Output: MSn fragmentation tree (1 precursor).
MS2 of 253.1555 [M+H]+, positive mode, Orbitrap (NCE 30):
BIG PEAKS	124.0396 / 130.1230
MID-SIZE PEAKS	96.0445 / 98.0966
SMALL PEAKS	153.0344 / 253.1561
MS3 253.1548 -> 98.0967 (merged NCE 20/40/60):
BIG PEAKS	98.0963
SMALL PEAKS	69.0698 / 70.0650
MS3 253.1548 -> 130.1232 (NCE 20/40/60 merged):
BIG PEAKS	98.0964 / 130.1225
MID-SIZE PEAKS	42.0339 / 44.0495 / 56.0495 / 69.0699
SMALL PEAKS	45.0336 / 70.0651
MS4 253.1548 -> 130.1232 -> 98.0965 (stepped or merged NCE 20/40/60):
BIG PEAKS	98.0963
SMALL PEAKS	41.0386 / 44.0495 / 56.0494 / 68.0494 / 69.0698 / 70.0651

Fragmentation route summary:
C13H21N2O3+ -(C7H9NO3)-> C6H12N+
C13H21N2O3+ -(C6H5NO2)-> C7H16NO+ -(CH4O)-> C6H12N+
{"formula": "C13H20N2O3", "smiles": "COCC1CCN(C(=O)CCc2ccon2)CC1"}
